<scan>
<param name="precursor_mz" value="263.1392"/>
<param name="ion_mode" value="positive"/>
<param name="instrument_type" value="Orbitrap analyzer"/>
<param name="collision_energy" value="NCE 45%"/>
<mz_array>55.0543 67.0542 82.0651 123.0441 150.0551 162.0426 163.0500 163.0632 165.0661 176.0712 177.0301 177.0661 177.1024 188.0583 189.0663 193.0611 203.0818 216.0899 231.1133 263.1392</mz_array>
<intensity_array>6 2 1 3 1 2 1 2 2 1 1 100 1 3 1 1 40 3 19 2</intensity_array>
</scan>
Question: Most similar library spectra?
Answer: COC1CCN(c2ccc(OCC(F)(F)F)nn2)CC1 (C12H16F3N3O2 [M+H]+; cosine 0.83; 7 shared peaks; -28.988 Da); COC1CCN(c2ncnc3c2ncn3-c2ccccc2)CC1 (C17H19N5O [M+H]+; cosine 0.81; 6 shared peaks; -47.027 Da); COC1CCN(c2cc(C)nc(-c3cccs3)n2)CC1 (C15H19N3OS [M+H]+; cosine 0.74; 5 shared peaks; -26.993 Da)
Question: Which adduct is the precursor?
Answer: [M+H]+
Question: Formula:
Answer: C14H18N2O3
Question: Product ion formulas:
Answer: 231.1133 C13H15N2O2+, 203.0818 C11H11N2O2+, 177.0661 C9H9N2O2+
Question: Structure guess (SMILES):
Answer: COc1ccc2oc(N3CCC(OC)CC3)nc2c1
